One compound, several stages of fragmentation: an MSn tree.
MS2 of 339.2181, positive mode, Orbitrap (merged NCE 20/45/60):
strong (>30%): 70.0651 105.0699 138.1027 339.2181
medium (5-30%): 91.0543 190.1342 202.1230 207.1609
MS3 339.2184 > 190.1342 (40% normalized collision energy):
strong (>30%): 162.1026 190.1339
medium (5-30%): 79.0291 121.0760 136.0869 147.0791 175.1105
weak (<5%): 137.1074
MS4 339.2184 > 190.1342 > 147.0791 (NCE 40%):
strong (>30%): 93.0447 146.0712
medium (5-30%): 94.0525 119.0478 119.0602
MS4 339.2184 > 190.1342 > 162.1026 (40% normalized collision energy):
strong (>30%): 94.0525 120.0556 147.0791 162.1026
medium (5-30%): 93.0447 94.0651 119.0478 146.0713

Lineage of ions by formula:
C20H27N4O+ -(C9H11NO)-> C11H16N3+ -(C3H7)-> C8H9N3+
C20H27N4O+ -(C9H11NO)-> C11H16N3+ -(C2H4)-> C9H12N3+
{"adduct": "[M+H]+", "formula": "C20H26N4O", "smiles": "CC(C)c1nccc(NC2CCN(C(=O)CCc3ccccc3)C2)n1"}
